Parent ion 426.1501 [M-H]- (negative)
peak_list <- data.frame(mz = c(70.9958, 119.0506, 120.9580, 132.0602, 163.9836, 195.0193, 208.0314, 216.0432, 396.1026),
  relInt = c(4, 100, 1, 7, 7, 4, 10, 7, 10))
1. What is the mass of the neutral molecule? 427.1566
2. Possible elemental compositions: C13H25F4N3O8 (-0.9 ppm), C22H25N3O4S (+1.9 ppm), C20H30NO5PS (-2.0 ppm), C20H27FNO6P (+3.2 ppm), C16H22FN7O6 (-9.8 ppm); 170 CHNOPSFCl formulas within 10 ppm
3. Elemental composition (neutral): C22H25N3O4S
4. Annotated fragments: 396.1026 C20H18N3O4S-, 208.0314 C9H8N2O2S-, 119.0506 C8H7O-
5. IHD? 12
6. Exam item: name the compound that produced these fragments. 4-{1-[4-methoxy-2-(methoxymethyl)-5-methylthieno[2,3-d]pyrimidine-6-carbonyl]piperidin-4-yl}phenol
7. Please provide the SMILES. C1CC(c2ccc(O)cc2)CCN1C(=O)c1sc2nc(COC)nc(OC)c2c1C
8. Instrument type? Bruker timsTOF Pro 2
9. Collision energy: 60 eV
10. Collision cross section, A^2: 224.0
